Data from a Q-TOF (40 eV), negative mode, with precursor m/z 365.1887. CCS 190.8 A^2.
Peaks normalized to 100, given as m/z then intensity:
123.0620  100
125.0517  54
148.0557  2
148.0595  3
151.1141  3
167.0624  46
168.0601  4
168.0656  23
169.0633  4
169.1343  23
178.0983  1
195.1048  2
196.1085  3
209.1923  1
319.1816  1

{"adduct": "[M+HCOO]-", "formula": "C18H25FN2O2", "name": "N-[2-(cyclohexylformamido)ethyl]-2-(3-fluorophenyl)propanamide", "smiles": "CC(C(=O)NCCNC(=O)C1CCCCC1)c1cccc(F)c1"}
